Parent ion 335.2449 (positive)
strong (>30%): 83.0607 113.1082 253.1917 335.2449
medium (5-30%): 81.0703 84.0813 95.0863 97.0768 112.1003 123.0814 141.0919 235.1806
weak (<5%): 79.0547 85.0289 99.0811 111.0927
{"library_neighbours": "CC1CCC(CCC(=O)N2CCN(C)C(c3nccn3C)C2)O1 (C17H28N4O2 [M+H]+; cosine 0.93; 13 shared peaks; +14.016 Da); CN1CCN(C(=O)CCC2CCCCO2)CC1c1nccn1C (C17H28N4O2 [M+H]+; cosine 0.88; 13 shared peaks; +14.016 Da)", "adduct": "[M+H]+", "formula": "C18H30N4O2", "precursor_ion": "C18H31N4O2+", "fragments": "253.1917 C14H25N2O2+; 113.1082 C6H13N2+; 95.0863 C7H11+; 83.0607 C4H7N2+; 81.0703 C6H9+", "smiles": "CCN1CCN(C(=O)CCC2CCC(C)O2)CC1c1nccn1C", "instrument": "Bruker timsTOF Pro 2", "collision_energy": "20/40/60 eV combined", "ccs": "175.5"}
